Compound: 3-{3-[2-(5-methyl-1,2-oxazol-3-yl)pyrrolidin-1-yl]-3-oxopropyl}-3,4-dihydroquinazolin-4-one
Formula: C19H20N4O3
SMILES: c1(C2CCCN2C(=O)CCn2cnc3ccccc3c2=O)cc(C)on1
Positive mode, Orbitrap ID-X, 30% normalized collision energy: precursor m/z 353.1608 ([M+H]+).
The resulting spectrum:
207.113=33
201.066=100
165.102=3
153.102=10
147.055=57
124.076=16
70.065=13
55.018=8
